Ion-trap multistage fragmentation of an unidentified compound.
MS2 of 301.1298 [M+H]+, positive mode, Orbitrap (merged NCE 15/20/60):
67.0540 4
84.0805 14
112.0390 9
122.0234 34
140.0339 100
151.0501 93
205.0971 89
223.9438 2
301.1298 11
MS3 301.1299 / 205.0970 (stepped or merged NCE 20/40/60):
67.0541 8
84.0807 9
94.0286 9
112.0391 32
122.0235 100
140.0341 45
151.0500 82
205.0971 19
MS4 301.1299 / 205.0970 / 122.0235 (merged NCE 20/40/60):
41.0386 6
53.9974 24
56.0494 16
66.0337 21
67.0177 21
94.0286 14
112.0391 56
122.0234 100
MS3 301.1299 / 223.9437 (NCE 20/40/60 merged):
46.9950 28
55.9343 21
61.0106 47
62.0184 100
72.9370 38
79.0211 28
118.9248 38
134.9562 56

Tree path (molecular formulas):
C15H17N4O3+, minus C4H4N2O gives C11H13N2O2+, minus C5H9N gives C6H4NO2+
Question: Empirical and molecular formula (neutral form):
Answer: C15H16N4O3
Question: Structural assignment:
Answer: O=C(c1ccc[nH]c1=O)N1CCC(Oc2cnccn2)CC1
